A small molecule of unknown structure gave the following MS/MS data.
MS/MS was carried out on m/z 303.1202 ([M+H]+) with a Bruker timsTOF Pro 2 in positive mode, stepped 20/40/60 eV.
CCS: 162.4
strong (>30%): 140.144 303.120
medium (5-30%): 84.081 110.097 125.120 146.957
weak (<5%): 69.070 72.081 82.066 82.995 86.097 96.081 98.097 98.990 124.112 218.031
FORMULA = C13H22N2O2S2
SMILES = CC(C)(CN1CCCCC1)NS(=O)(=O)c1cccs1
